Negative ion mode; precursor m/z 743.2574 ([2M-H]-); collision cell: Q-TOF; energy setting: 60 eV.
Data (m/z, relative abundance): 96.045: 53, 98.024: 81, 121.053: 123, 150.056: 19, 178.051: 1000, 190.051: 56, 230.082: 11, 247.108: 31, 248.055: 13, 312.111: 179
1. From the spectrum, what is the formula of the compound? C19H20N2O6
2. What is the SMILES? COc1ccc(C)cc1N1CC(C(=O)NCc2ccc(C(=O)O)o2)CC1=O
3. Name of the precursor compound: 5-({[1-(2-methoxy-5-methylphenyl)-5-oxopyrrolidin-3-yl]formamido}methyl)furan-2-carboxylic acid
